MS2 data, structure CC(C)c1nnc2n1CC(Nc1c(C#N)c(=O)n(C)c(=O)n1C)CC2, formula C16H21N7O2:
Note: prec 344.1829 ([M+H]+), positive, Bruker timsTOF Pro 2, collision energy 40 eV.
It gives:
[107.025,6] <C5H3N2O+>
[122.072,7] <C6H8N3+>
[125.096,4]
[136.088,4] <C7H10N3+>
[137.096,20]
[149.095,6]
[150.104,20] <C8H12N3+>
[162.067,8] <C8H8N3O+>
[164.119,100] <C9H14N3+>
[176.083,4] <C9H10N3O+>
[181.073,7] <C7H9N4O2+>
[193.073,5] <C8H9N4O2+>
[207.124,8] <C10H15N4O+>
[219.089,19] <C10H11N4O2+>
[230.141,3]
[233.104,6] <C11H13N4O2+>
[256.120,6]
[258.136,12]
[287.163,32] <C14H19N6O+>
[344.184,36] <C16H22N7O2+>
